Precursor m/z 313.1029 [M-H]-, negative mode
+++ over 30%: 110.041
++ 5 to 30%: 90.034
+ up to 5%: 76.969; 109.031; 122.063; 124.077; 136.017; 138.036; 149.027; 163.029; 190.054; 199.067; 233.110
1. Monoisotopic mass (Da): 314.1100
2. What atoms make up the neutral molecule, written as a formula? C14H19FN2O3S
3. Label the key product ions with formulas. 233.110 C13H14FN2O-, 110.041 C6H5FN-, 90.034 C6H4N-, 76.969 CHO2S-
4. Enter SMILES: CC1CCCN(C(=O)c2cc(F)ccc2NS(C)(=O)=O)C1
5. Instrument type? Bruker timsTOF Pro 2
6. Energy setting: 60 eV
7. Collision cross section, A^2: 168.9
